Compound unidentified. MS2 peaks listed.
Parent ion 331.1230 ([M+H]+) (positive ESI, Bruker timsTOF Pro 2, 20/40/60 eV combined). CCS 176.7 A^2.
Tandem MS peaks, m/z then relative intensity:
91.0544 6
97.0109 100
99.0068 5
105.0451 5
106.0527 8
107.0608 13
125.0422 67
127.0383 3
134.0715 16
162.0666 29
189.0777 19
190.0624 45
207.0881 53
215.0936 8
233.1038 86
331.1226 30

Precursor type [M+H]+; M(neutral) = 331.1230 - 1.0073 = 330.1157 Da.
Formula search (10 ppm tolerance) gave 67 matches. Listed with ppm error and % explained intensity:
C9H18N10S2 0.0 ppm, 90%
C13H19FN4O3S -1.4 ppm, 98%
C16H18N4O2S +2.0 ppm, 100%
Record: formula C16H18N4O2S; mass accuracy +2.0 ppm; RDBE 10; chosen by fragment support.
Reading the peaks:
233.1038 C11H13N4O2+, loss of C5H6S
207.0881 C9H11N4O2+, loss of C7H8S
190.0624 C9H8N3O2+, loss of C7H11NS
125.0422 C7H9S+, loss of C9H10N4O2
97.0109 C5H5S+, loss of C11H14N4O2
Parts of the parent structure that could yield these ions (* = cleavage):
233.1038 *C(C)NC(=O)c1cc(C)nc2c1c(=O)[nH]n2C
207.0881 *NC(=O)c1cc(C)nc2c1c(=O)[nH]n2C
190.0624 *C(=O)c1cc(C)nc2c1c(=O)[nH]n2C
125.0422 *C(C)Cc1cccs1
The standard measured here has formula C16H18N4O2S and structure Cc1cc(C(=O)NC(C)Cc2cccs2)c2c(=O)[nH]n(C)c2n1.
